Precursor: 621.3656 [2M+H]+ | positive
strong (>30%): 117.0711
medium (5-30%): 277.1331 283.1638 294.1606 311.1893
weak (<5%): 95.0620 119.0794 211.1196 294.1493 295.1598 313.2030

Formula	C18H22N4O
Precursor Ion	C36H45N8O2+
Fragments	311.1893 C18H23N4O+; 294.1606 C18H20N3O+; 117.0711 C9H9+
Smiles	Cn1cc(C2NC(=O)CCC2NCC=Cc2ccccc2)cn1
Instrument	Bruker timsTOF Pro 2
Collision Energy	40 eV
Ccs	253.2
